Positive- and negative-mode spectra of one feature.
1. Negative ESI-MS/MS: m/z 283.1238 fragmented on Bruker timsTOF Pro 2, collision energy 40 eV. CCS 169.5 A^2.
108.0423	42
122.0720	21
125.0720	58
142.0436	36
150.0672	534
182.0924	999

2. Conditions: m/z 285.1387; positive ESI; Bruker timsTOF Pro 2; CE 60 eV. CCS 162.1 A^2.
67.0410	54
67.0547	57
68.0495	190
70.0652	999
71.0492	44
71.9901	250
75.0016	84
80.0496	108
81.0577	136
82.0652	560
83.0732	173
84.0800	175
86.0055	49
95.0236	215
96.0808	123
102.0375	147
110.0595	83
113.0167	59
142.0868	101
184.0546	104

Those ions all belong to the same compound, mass 284.1311 from 283.1238 as [M-H]-, 284.1314 from 285.1387 as [M+H]+.
Identify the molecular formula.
C12H20N4O2S
Peak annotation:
from the [M+H]+ precursor, 95.0236 C4H3N2O+, 84.0800 C5H10N+, 82.0652 C5H8N+, 70.0652 C4H8N+, 68.0495 C4H6N+
What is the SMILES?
COC(=O)N1CCCC(Nc2nc(C(C)C)ns2)C1
